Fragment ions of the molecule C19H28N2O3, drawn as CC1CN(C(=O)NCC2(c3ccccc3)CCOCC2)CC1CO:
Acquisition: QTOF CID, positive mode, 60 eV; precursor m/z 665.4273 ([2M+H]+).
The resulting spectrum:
81.069:4 82.065:4 98.097:5 116.107:52 124.075:2 129.071:4 142.087:100 157.100:6 159.114:7 218.117:5 333.219:45
Ion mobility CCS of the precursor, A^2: 259.6
